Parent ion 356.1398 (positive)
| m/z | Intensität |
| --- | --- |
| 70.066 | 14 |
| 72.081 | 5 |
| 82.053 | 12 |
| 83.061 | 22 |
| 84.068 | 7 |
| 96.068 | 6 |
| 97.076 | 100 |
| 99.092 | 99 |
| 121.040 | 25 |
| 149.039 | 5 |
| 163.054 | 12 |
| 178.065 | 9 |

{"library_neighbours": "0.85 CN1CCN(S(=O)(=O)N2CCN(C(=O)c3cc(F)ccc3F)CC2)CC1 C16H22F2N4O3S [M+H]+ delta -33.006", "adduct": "[M+H]+", "candidate_formulas": "C14H21N5O4S (+3.1 ppm), C10H21N5O9 (-4.0 ppm), C9H21F4N5O3S (+6.8 ppm), C14H18FN5O5 (+9.4 ppm); 73 CHNOPSFCl formulas within 10 ppm", "formula": "C14H21N5O4S", "fragments": "163.054 C5H11N2O2S+; 121.040 C6H5N2O+; 99.092 C5H11N2+; 97.076 C5H9N2+; 84.068 C4H8N2+; 83.061 C4H7N2+; 82.053 C4H6N2+; 70.066 C4H8N+", "smiles": "CC(C)NS(=O)(=O)N1CCN(Cc2nc(-c3ccco3)no2)CC1", "name": "4-{[3-(furan-2-yl)-1,2,4-oxadiazol-5-yl]methyl}-N-(propan-2-yl)piperazine-1-sulfonamide", "instrument": "Bruker timsTOF Pro 2", "collision_energy": "60 eV", "ccs": "183.5"}
